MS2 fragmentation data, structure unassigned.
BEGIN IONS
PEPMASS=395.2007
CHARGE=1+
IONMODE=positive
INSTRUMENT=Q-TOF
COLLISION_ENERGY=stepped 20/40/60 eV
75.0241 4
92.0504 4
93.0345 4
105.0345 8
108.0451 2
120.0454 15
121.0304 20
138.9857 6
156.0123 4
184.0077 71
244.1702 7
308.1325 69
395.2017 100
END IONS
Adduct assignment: [M+H]+. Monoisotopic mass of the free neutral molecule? 394.1926. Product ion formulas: 308.1325 C16H22NO3S+; 184.0077 C7H6NO3S+; 156.0123 C6H6NO2S+; 138.9857 C6H3O2S+; 120.0454 C7H6NO+; 105.0345 C7H5O+; 92.0504 C6H6N+; 75.0241 C6H3+. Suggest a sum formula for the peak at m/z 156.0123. C6H6NO2S+. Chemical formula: C20H30N2O4S. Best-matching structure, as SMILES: CCCCC(NS(=O)(=O)c1ccc(C(=O)N2CCOCC2)cc1)C1CCC1. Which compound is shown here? N-(1-cyclobutylpentyl)-4-(morpholine-4-carbonyl)benzene-1-sulfonamide.
